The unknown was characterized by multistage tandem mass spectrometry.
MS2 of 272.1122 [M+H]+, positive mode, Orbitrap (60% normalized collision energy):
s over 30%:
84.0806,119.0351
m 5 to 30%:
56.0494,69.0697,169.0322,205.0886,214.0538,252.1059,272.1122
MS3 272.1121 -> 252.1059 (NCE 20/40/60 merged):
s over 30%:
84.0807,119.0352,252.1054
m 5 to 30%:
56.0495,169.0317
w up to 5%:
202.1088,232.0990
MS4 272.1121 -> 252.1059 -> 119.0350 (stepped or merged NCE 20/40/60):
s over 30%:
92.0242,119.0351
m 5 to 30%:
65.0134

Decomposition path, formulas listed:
C11H13F3N5+ -(FH)-> C11H12F2N5+ -(C6H9F2N)-> C5H3N4+
Based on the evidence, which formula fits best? C11H12F3N5. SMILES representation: FC(F)(F)c1nc(N2CCCCC2)c2[nH]cnc2n1.
